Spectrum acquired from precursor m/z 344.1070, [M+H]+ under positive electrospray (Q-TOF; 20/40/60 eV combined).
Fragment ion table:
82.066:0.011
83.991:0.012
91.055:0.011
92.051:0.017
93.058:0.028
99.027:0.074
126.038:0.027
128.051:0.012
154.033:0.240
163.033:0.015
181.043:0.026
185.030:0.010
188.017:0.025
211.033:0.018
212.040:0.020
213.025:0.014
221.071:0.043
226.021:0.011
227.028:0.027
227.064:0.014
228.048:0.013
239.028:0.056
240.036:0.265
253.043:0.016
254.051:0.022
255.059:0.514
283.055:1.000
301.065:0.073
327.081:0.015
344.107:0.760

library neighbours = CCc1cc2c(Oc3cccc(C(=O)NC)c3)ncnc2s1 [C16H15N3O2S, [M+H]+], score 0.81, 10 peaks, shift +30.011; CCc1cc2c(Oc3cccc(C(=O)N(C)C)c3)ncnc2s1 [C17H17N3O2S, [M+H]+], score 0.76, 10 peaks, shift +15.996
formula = C17H17N3O3S
smiles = CCc1cc2c(Oc3cccc(C(=O)NCCO)c3)ncnc2s1
